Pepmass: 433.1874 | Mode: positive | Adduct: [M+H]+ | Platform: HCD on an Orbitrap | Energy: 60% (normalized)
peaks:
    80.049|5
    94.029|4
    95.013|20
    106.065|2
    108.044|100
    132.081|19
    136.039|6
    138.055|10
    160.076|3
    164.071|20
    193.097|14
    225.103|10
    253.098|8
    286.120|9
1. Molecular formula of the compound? C24H24N4O4
2. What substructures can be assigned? amide; benzene ring; piperazine; furan
3. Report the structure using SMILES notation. O=C(c1ccco1)N1CCN(C(=O)c2cccn2CC(=O)N2CCc3ccccc32)CC1
